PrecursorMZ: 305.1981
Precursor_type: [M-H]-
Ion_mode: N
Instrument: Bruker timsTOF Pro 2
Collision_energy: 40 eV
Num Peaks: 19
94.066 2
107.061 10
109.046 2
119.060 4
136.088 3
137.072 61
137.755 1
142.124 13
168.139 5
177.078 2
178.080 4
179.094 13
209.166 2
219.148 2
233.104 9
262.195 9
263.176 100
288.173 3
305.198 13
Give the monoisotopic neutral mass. 306.2056
The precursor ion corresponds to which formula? C16H25N4O2-
Which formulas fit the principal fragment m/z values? 179.094 C8H11N4O-, 142.124 C8H16NO-, 137.072 C7H9N2O-
What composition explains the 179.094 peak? C8H11N4O-
To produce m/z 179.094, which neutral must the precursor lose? C8H14O
Which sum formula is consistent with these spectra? C16H26N4O2
Unsaturation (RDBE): 6
Functional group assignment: amide, phenol, aniline nitrogen, pyrrolidine, pyrimidine
Top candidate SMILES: CCCC(C(=O)N1CCC(c2cc(O)nc(N)n2)C1)C(C)C
